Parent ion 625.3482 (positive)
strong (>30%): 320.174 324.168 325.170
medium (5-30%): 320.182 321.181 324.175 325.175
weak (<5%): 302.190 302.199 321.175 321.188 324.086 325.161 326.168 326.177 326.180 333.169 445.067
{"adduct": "[2M+Na]+", "formula": "C17H23N3O2", "instrument": "Bruker timsTOF Pro 2", "collision_energy": "20 eV", "ccs": "240.1"}
